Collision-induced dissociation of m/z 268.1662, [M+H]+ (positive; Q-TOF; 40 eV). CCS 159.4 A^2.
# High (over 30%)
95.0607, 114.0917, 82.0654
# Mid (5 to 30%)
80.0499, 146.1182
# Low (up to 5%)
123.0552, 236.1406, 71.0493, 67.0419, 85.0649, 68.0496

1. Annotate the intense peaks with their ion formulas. 114.0917 C6H12NO+, 95.0607 C5H7N2+, 82.0654 C5H8N+
2. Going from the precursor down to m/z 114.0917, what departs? C7H10N2O2
3. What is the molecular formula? C13H21N3O3
4. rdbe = 5
5. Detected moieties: amide; methoxy; pyrrolidine; pyrazole
6. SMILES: COCC1CC(OC)CN1C(=O)Cc1ccn(C)n1
